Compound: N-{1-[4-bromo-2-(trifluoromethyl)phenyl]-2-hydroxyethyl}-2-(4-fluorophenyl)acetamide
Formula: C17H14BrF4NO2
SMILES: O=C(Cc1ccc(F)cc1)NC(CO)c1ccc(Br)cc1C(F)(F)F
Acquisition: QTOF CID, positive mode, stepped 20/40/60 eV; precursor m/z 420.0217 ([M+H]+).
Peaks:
265.979:999[C9H8BrF3N+] 109.045:746 167.055:566 402.011:531[C17H13BrF4NO+] 148.056:294[C9H7FN+] 225.967:250 245.973:208[C9H7BrF2N+]
